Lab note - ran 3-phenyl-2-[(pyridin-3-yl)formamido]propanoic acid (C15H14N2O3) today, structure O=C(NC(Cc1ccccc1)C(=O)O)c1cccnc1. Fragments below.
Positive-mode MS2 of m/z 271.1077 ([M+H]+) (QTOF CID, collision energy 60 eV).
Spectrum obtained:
major (over 30%) at m/z 79.042 [C5H5N+].
moderate (5 to 30%) at m/z 78.034 [C5H4N+] / 80.049 [C5H6N+] / 91.055 [C7H7+] / 118.066 [C8H8N+] / 152.063.
minor (up to 5%) at m/z 103.055 [C8H7+] / 106.030 [C6H4NO+] / 106.053 [C6H6N2+] / 134.048 [C7H6N2O+] / 167.074 / 180.081.
